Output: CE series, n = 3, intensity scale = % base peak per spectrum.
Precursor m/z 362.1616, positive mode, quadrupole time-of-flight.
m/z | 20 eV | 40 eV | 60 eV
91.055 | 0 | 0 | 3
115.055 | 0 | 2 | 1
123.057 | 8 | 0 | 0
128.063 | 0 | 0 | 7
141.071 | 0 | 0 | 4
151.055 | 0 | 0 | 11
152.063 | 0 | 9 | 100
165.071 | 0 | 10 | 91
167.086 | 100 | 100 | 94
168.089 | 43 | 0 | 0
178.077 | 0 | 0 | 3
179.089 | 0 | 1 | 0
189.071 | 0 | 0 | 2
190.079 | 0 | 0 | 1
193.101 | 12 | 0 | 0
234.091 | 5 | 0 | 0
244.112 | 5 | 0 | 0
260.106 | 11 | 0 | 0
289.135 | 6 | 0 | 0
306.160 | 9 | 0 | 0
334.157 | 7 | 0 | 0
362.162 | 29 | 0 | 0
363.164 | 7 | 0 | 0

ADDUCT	[M+H]+
FRAGMENTS	167.086 C13H11+, 165.071 C13H9+
FORMULA	C20H19N5O2
SMILES	NC(=O)c1cn(C2CN(C(=O)C(c3ccccc3)c3ccccc3)C2)nn1
